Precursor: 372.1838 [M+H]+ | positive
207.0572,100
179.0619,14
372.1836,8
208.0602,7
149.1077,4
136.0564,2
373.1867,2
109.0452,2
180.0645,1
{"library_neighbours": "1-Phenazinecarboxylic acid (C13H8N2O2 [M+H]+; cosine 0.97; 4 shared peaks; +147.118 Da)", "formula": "C19H22FN5O2", "smiles": "c1c(N2CCNC2=O)ccc(F)c1C(=O)N1CCC(Cc2ncc[nH]2)CC1", "name": "1-(4-fluoro-3-{4-[(1H-imidazol-2-yl)methyl]piperidine-1-carbonyl}phenyl)imidazolidin-2-one", "instrument": "Bruker timsTOF Pro 2", "collision_energy": "40 eV", "ccs": "184.6"}
